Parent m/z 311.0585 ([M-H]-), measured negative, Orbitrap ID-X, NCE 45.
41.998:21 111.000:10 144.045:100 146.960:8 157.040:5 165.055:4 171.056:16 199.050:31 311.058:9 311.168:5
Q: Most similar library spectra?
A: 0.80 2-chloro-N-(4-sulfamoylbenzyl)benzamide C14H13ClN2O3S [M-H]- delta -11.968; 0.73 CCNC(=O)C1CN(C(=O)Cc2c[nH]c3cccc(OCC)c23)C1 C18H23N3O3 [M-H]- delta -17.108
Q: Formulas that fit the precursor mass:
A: C8H14F5N2O3P (-1.4 ppm), C11H13F4N2O2P (+2.2 ppm), C17H13ClN2O2 (-2.5 ppm), C9H15Cl2FN6O (-3.4 ppm); 36 CHNOPSFCl formulas within 5 ppm
Q: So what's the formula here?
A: C17H13ClN2O2
Q: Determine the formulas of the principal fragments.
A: 199.050 C11H7N2O2-; 144.045 C9H6NO-; 41.998 CNO-
Q: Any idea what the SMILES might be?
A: O=C(NCc1cncc(-c2ccco2)c1)c1cccc(Cl)c1
